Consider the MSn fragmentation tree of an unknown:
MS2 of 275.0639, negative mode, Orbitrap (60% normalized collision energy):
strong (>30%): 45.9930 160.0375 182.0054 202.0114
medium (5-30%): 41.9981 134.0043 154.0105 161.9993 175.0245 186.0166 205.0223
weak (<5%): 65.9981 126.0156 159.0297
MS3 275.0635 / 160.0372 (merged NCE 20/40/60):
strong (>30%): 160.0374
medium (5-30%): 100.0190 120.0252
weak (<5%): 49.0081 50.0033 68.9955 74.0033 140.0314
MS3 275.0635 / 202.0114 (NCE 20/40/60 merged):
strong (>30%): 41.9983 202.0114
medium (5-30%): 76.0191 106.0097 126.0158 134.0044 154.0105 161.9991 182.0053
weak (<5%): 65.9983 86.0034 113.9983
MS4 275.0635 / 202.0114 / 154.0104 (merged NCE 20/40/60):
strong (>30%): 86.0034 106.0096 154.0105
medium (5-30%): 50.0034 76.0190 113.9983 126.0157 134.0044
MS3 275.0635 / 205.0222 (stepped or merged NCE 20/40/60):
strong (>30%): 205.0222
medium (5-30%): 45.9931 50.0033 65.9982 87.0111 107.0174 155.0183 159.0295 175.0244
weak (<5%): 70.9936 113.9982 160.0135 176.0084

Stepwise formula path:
C11H10F3N2O3-, minus C4H5NO3 gives C7H5F3N-
C11H10F3N2O3-, minus CH7FO2 gives C10H3F2N2O-
ADDUCT: [M-H]-
FORMULA: C11H11F3N2O3
CLASS: Trifluoromethylbenzenes
SMILES: CC(C)C(=O)Nc1ccc([N+](=O)[O-])c(C(F)(F)F)c1
NAME: flutamide
